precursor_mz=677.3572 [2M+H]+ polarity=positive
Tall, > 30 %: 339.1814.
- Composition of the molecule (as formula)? C19H22N4O2
- Instrument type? Bruker timsTOF Pro 2
- Which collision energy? 20 eV
- CCS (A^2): 261.6
